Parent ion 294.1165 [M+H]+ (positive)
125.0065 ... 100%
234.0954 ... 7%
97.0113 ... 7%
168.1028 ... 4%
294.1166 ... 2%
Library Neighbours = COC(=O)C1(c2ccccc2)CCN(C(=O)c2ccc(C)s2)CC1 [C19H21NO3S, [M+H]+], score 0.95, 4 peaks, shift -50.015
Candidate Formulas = C15H19NO3S (+2.2 ppm), C12H17F2NO5 (+6.0 ppm), C15H16FNO4 (+9.9 ppm); 25 CHNOPSFCl formulas within 10 ppm
Formula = C15H19NO3S
Precursor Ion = C15H20NO3S+
Fragments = 234.0954 C13H16NOS+, 168.1028 C9H14NO2+, 125.0065 C6H5OS+, 97.0113 C5H5S+
Smiles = COC(=O)C1C2CCCC2CN1C(=O)c1sccc1C
Instrument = Bruker timsTOF Pro 2
Collision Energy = 20/40/60 eV combined
Ccs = 164.1
